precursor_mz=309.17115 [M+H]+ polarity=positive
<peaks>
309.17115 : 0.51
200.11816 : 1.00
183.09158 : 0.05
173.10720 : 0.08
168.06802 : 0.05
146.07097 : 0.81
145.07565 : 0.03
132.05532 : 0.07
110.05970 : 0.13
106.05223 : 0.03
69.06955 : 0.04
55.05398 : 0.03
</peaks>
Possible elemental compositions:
C18H20N4O (+0.5 ppm), C14H25FO6 (+1.2 ppm), C15H29FOS2 (-1.7 ppm), C18H28S2 (+2.0 ppm), C15H21FN4O2 (-3.2 ppm); 12 CHNOPSFCl formulas within 5 ppm
Elemental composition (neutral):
C18H20N4O
Predicted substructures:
nitrile; pyridine; piperidine
Annotated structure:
Cc1cc(OCC2CCCN(c3cccnc3C#N)C2)ccn1
Instrument:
Orbitrap ID-X
Collision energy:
merged NCE 20/30/60
